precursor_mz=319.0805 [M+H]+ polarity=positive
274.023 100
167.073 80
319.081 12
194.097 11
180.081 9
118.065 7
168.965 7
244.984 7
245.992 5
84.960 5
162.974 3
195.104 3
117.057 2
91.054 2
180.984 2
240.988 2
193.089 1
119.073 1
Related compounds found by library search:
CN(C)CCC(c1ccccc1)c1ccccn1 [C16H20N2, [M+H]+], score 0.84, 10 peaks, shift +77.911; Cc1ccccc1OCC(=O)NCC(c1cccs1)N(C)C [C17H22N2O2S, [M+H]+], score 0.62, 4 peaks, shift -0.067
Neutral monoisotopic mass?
318.0732
Determine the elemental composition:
C16H19BrN2
Ontology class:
Pyridines and derivatives / Pheniramines
Does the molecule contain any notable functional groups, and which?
tertiary amine; benzene ring; pyridine; aryl bromide
Translate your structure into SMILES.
c1ccc(C(CCN(C)C)c2ccc(Br)cc2)nc1
Substance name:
Brompheniramine
Instrument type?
Orbitrap ID-X
CE:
stepped or merged NCE 15/20/60
